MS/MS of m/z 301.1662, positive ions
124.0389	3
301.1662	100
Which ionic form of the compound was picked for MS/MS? [M+H]+. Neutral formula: C16H20N4O2. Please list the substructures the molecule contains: amide; pyridine; piperidine. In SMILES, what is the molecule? CC(C)c1nnc(C2CCN(C(=O)c3ccccn3)CC2)o1. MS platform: Orbitrap ID-X. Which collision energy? NCE 20%.
